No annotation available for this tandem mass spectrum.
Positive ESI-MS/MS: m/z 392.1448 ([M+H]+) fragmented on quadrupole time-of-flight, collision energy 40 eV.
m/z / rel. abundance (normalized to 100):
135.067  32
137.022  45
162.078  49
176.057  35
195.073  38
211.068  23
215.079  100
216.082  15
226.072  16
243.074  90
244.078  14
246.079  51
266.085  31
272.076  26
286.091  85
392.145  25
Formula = C17H16F3N7O
Smiles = Cc1ncc(-c2noc(C3(C(F)(F)F)CCN(c4ccccn4)C3)n2)c(N)n1
